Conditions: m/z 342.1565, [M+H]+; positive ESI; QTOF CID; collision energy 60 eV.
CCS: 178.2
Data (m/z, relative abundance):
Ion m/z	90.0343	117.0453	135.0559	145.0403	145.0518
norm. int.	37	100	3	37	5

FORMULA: C17H19N5O3
SMILES: CCn1cc(OC2COCC2NC(=O)c2cccc3[nH]ncc23)cn1
NAME: N-[(3S,4S)-4-[(1-ethyl-1H-pyrazol-4-yl)oxy]oxolan-3-yl]-1H-indazole-4-carboxamide
